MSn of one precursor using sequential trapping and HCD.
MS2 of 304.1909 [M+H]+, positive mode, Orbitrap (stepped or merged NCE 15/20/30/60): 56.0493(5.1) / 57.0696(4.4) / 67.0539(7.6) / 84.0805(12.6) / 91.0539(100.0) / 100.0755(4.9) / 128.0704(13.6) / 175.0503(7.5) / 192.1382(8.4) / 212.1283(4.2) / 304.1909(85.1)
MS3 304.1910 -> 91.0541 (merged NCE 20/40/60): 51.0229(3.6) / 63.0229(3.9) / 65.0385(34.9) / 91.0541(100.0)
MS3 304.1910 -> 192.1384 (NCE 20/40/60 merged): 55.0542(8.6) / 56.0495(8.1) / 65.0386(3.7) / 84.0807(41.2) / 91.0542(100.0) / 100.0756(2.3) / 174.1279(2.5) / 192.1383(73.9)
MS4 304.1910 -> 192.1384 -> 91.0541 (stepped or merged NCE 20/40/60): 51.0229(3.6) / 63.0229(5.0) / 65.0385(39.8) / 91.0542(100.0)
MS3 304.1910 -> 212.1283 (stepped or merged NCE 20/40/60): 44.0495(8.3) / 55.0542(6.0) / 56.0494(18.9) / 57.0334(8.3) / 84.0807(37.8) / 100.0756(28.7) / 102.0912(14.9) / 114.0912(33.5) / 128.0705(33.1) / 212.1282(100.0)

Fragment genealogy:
C18H26NO3+ -(C11H19NO3)-> C7H7+
C18H26NO3+ -(C6H8O2)-> C12H18NO+ -(C5H11NO)-> C7H7+
C18H26NO3+ -(C7H8)-> C11H18NO3+
- what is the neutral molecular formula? C18H25NO3
- Structure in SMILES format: C1CN(C(=O)C2CCCOC2)CCC1OCc1ccccc1
